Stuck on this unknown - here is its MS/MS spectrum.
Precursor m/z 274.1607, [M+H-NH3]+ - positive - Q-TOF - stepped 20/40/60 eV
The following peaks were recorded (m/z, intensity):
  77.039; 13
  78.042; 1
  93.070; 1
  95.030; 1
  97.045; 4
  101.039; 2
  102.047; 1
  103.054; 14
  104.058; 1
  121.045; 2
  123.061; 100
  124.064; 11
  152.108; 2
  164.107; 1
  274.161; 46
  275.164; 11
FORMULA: C17H23FN2O
GROUPS: amide; primary amine; benzene ring; aryl fluoride
SMILES: Cc1cc(F)ccc1CN(C)C(=O)C1CC2CC(N)C2C1
